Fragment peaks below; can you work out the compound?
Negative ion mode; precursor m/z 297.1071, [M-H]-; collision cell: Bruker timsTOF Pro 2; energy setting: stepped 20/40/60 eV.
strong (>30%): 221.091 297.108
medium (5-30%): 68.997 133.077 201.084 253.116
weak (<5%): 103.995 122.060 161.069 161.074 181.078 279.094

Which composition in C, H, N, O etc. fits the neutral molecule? C11H17F3N2O4. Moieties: carboxylic acid, amide, methoxy, tertiary amine, pyrrolidine, trifluoromethyl. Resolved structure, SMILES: COCC1(C(=O)O)CCCN1CC(=O)NCC(F)(F)F. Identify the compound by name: 2-(methoxymethyl)-1-{[(2,2,2-trifluoroethyl)carbamoyl]methyl}pyrrolidine-2-carboxylic acid.
